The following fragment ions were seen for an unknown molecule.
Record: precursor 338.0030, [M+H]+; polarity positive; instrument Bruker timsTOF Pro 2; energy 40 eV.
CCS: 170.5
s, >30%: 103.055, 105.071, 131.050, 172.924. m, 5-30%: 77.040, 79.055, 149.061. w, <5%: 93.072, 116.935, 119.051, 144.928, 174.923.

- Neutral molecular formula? C14H12BrNO4
- Any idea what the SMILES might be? C(=O)(O)c1ccc(CCNC(=O)c2coc(Br)c2)cc1
